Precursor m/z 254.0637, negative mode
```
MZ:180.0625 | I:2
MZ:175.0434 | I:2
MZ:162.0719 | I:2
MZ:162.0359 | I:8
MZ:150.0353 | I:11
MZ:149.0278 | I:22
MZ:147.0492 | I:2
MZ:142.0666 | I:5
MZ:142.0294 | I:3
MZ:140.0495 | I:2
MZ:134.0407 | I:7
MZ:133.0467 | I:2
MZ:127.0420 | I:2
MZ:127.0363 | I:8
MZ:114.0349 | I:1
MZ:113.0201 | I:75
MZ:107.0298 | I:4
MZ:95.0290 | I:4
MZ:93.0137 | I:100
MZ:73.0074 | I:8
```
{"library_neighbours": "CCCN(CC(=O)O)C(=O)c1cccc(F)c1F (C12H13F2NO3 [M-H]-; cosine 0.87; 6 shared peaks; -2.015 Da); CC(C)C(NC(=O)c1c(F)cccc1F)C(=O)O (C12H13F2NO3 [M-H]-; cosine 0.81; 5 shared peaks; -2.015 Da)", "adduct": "[M-H]-", "candidate_formulas": "C7H17N3O3S2 (-0.6 ppm), C12H11F2NO3 (+1.1 ppm), C6H12F2N5O2P (+5.1 ppm); 18 CHNOPSFCl formulas within 10 ppm", "formula": "C12H11F2NO3", "fragments": "162.0359 C9H5FNO-, 149.0278 C8H4FNO-, 113.0201 C6H3F2-, 93.0137 C6H2F-, 73.0074 C6H-", "rdbe": "7", "smiles": "O=C(O)CN(C(=O)c1cc(F)ccc1F)C1CC1", "instrument": "Bruker timsTOF Pro 2", "collision_energy": "40 eV", "ccs": "154.2"}
